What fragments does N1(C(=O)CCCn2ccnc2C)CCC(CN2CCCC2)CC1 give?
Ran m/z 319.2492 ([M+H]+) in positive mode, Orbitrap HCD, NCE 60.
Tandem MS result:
- 71.049[6] <C4H7O+>
- 79.054[3] <C6H7+>
- 81.070[9] <C6H9+>
- 84.081[52] <C5H10N+>
- 96.081[32] <C6H10N+>
- 97.065[2] <C6H9O+>
- 98.060[5] <C5H8NO+>
- 98.096[16] <C6H12N+>
- 110.096[3] <C7H12N+>
- 124.076[3] <C7H10NO+>
- 152.143[100] <C10H18N+>
- 166.123[27] <C10H16NO+>
- 168.138[3] <C10H18NO+>
- 237.196[4] <C14H25N2O+>
